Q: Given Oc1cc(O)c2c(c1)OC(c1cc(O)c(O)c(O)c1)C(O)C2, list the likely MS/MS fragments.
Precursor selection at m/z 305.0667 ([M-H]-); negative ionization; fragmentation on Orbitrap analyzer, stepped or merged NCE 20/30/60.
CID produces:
tall [> 30 %]: [125.0241 305.0674]
medium [5–30 %]: [137.0241 139.0398 165.0192 167.0349 179.0350 219.0665]
